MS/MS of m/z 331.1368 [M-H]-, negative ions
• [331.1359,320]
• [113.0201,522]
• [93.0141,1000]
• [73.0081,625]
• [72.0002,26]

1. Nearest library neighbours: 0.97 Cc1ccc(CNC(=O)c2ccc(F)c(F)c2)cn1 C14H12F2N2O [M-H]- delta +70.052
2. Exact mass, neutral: 332.1449
3. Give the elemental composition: C17H18F2N4O
4. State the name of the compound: N-[2-(AZEPAN-1-YL)PYRIMIDIN-5-YL]-2,5-DIFLUOROBENZAMIDE
5. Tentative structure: O=C(Nc1cnc(N2CCCCCC2)nc1)c1cc(F)ccc1F
6. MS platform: Orbitrap ID-X, MSn scans merged into one pseudo-MS2
7. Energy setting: NCE 20/30/40/60 merged
